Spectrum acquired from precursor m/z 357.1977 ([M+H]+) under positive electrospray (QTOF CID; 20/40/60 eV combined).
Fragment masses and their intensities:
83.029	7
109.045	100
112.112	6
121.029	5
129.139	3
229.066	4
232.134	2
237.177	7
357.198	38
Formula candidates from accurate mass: C21H25FN2O2 (+1.2 ppm), C18H29ClF4 (+2.9 ppm), C14H30F2N4S2 (+6.8 ppm), C10H29N8O2PS (+9.1 ppm), C18H26F6 (-9.7 ppm); 49 CHNOPSFCl formulas within 10 ppm
Which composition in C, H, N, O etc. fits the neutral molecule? C21H25FN2O2
Give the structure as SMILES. CC(N)C1CCCN(C(=O)c2ccccc2OCc2ccc(F)cc2)C1
Q: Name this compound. 1-(1-{2-[(4-fluorophenyl)methoxy]benzoyl}piperidin-3-yl)ethan-1-amine
